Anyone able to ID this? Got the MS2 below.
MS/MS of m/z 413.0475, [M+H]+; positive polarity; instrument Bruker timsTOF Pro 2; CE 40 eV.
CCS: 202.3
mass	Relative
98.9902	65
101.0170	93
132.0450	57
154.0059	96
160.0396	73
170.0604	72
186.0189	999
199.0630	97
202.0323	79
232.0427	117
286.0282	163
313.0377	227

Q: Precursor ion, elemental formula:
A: C19H14ClN4O3S+
Q: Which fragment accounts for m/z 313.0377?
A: C16H10ClN2O3+
Q: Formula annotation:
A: C19H13ClN4O3S
Q: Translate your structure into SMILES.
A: Cc1nnsc1C(=O)Nc1c(C(=O)Nc2cccc(Cl)c2)oc2ccccc12
